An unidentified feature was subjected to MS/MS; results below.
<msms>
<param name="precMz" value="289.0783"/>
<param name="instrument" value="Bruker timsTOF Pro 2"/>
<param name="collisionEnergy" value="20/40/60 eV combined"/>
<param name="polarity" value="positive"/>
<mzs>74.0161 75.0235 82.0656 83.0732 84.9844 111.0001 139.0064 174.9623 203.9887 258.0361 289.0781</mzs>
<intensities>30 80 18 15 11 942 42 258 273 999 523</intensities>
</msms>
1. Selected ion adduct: [M+H]+
2. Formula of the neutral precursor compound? C12H17ClN2O2S
3. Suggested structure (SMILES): CNC1CCCN(S(=O)(=O)c2cccc(Cl)c2)C1
4. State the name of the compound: 1-(3-chlorobenzenesulfonyl)-N-methylpiperidin-3-amine
